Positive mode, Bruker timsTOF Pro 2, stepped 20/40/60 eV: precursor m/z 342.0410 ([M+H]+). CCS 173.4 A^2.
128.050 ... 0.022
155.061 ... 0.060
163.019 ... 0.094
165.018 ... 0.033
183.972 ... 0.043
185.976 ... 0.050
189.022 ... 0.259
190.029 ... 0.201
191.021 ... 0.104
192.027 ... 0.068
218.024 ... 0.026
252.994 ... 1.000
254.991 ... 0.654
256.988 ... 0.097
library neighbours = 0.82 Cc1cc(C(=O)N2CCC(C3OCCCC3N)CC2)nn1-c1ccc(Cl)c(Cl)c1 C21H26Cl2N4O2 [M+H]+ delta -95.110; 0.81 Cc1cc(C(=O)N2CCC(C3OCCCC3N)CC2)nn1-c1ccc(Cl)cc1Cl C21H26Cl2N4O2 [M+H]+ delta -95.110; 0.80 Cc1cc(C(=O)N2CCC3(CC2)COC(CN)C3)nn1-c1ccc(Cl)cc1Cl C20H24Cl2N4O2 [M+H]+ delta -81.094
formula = C14H13Cl2N3O3
smiles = Cc1cc(C(=O)OC(C)C(N)=O)nn1-c1ccc(Cl)cc1Cl
